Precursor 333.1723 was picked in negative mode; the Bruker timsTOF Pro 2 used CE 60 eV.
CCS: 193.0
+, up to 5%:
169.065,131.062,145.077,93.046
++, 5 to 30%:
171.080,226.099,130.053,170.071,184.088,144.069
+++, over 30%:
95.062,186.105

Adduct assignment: [M-H]-
Top-ranked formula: C20H22N4O
For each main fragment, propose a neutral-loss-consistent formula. 226.099 C13H12N3O-, 186.105 C11H12N3-, 184.088 C11H10N3-, 170.071 C10H8N3-, 144.069 C9H8N2-, 130.053 C8H6N2-, 95.062 C5H7N2-
The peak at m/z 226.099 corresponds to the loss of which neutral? C7H9N
Molecular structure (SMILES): Cc1cc(C)n(-c2cccc(NC(=O)CC(C)c3ccncc3)c2)n1
